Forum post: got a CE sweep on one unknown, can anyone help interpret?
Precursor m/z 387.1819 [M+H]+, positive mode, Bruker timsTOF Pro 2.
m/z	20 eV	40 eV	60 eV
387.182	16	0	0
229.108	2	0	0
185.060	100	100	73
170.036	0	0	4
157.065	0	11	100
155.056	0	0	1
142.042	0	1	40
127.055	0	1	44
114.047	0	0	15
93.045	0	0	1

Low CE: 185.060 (C12H9O2+) most intense. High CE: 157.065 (C11H9O+) most intense.
1. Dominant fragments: 185.060 C12H9O2+, 157.065 C11H9O+, 142.042 C8H4N3+, 127.055 C10H7+, 114.047 C9H6+
2. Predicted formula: C23H22N4O2
3. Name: 1-(4-methoxynaphthalene-1-carbonyl)-4-{[1,2,4]triazolo[4,3-a]pyridin-3-yl}piperidine
4. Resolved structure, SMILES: COc1ccc(C(=O)N2CCC(c3nnc4ccccn34)CC2)c2ccccc12
